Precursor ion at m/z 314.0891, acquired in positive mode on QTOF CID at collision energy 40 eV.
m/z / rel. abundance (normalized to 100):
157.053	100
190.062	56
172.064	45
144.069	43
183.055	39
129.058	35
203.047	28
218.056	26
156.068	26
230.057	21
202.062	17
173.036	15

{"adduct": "[M+H]+", "formula": "C14H11N5O4", "smiles": "C(c1noc(C)n1)n1nc(-c2cccc([N+](=O)[O-])c2)ccc1=O"}
